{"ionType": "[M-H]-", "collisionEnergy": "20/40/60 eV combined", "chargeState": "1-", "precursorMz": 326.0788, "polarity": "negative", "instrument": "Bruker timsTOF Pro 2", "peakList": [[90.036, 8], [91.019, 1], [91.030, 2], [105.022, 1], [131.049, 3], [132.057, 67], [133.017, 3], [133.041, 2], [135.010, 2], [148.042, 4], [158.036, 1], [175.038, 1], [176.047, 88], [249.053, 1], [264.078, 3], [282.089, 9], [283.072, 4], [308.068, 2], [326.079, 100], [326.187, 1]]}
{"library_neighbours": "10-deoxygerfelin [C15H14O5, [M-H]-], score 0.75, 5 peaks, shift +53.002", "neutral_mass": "327.0855", "formula": "C16H13N3O5", "smiles": "c1cc(OC)cc(O)c1C(=O)Nc1cccc(-c2noc(=O)[nH]2)c1", "name": "2-hydroxy-4-methoxy-N-[3-(5-oxo-4,5-dihydro-1,2,4-oxadiazol-3-yl)phenyl]benzamide"}
